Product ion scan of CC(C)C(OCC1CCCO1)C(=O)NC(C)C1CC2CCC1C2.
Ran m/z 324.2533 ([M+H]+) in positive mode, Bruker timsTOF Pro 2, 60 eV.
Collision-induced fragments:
mass_to_charge = np.array([65.0389,67.0544,77.0387,79.0544,81.0700,85.0650,95.0858,123.1171])
intensity = np.array([4,24,6,29,100,14,3,5])
CCS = 183.4
